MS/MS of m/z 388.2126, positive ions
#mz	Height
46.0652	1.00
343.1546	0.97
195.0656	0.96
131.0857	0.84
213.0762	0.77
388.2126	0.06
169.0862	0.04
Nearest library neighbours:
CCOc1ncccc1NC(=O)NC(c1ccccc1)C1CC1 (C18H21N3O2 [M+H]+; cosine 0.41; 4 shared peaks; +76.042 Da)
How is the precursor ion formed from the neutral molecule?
[M+H]+
Empirical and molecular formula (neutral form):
C22H29NO5
Q: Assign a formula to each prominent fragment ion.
343.1546 C20H23O5+, 213.0762 C10H13O5+, 195.0656 C10H11O4+, 131.0857 C10H11+, 46.0652 C2H8N+
Q: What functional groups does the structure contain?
ester, methoxy, tertiary amine, benzene ring
Predicted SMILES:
O=C(OCC(CC)(c1ccccc1)N(C)C)c1cc(OC)c(OC)c(OC)c1
Which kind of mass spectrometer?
Orbitrap ID-X
Collision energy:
NCE 15%
